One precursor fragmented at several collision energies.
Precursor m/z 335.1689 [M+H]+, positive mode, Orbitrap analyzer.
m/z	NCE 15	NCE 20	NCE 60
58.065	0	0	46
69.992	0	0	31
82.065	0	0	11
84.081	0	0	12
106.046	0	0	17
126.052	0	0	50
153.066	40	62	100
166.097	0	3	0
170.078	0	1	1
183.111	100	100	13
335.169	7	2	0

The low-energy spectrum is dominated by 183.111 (C7H14F3N2+), the high-energy spectrum by 153.066 (C7H9N2O2+).
formula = C14H21F3N4O2
smiles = CC1CN(C(=O)Nc2cc(C(C)C)on2)CCN1CC(F)(F)F
